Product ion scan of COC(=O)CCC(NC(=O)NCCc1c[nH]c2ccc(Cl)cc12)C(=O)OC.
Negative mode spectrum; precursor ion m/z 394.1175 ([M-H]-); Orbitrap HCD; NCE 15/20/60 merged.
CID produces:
|Peak m/z|Rel. Int.|ion|
|:-:|:-:|:-:|
|41.9980|46|CNO-|
|99.0192|100|C3H3N2O2-|
|153.0293|84|C6H5N2O3-|
|185.0553|51|C7H9N2O4-|
|188.0814|50||
|219.0314|35||
|362.0889|34|C17H17ClN3O4-|
